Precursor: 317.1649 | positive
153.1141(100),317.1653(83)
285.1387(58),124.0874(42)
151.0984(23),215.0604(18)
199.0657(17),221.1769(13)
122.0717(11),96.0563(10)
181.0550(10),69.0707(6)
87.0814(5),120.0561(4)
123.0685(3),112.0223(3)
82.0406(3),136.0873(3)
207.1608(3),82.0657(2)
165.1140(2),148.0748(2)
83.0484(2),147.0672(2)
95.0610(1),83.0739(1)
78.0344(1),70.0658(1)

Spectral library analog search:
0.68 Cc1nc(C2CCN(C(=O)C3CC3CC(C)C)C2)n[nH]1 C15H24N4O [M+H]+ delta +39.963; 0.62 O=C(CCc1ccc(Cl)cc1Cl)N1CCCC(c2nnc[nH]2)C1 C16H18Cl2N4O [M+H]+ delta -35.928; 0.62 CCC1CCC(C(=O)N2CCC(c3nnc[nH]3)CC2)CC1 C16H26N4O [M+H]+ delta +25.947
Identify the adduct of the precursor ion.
[M+H]+
Calc. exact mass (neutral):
316.1569
What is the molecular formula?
C13H24N4O3S
Deduced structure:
COC(CS(=O)(=O)N1CCCC(c2nnc[nH]2)C1)C(C)C
Which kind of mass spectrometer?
Bruker timsTOF Pro 2
Which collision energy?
20/40/60 eV combined
Collision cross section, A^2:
174.3
